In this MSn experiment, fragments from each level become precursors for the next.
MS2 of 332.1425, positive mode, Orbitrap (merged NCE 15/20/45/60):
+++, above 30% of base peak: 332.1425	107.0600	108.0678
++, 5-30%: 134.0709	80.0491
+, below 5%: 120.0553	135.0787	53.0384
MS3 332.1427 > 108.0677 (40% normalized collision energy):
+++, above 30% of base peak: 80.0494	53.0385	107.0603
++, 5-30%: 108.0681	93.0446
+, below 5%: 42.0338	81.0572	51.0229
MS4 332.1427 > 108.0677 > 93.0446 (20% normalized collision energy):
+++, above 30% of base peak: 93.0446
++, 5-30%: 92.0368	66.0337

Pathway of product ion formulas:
C17H22N3O2S+ -(C11H14NO2S)-> C6H8N2+ -(CH3)-> C5H5N2+
Adduct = [M+H]+
Formula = C17H21N3O2S
Smiles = Cc1cc(C)c(C)c(S(=O)(=O)N2CCc3ncncc3C2)c1C
